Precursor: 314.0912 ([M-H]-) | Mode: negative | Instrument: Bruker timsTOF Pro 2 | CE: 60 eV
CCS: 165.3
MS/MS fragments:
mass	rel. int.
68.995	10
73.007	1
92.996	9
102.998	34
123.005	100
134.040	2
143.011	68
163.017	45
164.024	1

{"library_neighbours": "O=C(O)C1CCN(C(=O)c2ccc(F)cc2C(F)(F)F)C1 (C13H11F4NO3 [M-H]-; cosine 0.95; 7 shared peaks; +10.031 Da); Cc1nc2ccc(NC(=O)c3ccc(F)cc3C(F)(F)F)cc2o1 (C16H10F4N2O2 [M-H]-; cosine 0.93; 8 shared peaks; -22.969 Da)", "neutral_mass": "315.0995", "formula": "C14H13F4N3O", "fragments": "163.017 C7H3F4-; 143.011 C7H2F3-; 123.005 C7HF2-", "smiles": "Cc1nn(C)c(NC(=O)c2ccc(F)cc2C(F)(F)F)c1C"}
